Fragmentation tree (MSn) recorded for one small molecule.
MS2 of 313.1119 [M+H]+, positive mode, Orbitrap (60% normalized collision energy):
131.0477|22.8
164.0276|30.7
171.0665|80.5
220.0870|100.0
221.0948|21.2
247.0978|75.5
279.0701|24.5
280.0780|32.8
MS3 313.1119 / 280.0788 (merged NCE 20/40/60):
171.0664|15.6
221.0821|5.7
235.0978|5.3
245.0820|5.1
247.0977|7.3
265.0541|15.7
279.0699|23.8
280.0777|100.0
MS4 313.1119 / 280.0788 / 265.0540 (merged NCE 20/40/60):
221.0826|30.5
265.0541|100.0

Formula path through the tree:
C16H17N4OS+, minus CH5O gives C15H12N4S+, minus CH3 gives C14H9N4S+
Neutral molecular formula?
C16H16N4OS
Candidate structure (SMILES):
CSc1ccc(C(O)CNc2ncnc3ncccc23)cc1
